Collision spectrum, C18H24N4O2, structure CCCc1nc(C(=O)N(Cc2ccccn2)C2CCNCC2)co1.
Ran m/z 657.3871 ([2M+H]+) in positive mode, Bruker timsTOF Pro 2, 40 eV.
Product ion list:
m/z=329.1978 | I=1.00
m/z=246.1235 | I=0.42
m/z=311.1864 | I=0.32
m/z=84.0809 | I=0.03
CCS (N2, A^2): 273.2
